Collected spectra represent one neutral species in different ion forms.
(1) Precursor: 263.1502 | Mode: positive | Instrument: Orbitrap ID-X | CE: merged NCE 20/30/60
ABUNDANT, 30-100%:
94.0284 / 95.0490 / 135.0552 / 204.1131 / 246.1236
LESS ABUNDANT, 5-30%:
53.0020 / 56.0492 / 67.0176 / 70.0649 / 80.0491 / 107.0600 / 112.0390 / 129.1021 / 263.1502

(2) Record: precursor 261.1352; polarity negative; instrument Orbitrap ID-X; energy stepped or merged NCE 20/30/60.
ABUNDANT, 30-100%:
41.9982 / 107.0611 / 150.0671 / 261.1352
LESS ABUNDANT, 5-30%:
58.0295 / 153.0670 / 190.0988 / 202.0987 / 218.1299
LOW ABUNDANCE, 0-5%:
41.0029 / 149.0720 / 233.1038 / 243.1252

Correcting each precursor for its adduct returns 262.1429 from 263.1502 as [M+H]+, 262.1425 from 261.1352 as [M-H]-.
- Predicted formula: C13H18N4O2
- What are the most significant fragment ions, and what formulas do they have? from the [M-H]- precursor, 202.0987 C11H12N3O-, 190.0988 C10H12N3O-, 150.0671 C7H8N3O-, 107.0611 C6H7N2-, 41.9982 CNO-
- Which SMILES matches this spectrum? Cc1ncc(C(=O)NC2(CC(N)=O)CCC2)c(C)n1
